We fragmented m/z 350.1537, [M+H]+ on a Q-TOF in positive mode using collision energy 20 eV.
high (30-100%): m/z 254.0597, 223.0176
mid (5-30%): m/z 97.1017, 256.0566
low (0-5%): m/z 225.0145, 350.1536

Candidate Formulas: C17H23N3O3S (+1.2 ppm), C11H25F2N3O5S (-5.4 ppm), C13H25ClN5O2P (+8.5 ppm), C12H21F2N7OS (-9.2 ppm), C12H27ClF2N3O2P (-9.5 ppm); 61 CHNOPSFCl formulas within 10 ppm
Formula: C17H23N3O3S
Fragments: 254.0597 C10H12N3O3S+; 97.1017 C7H13+
Groups: amide, sulfone, pyridine, imidazole
Smiles: CC1CCCCC1N(C)C(=O)c1nc(S(C)(=O)=O)n2ccccc12
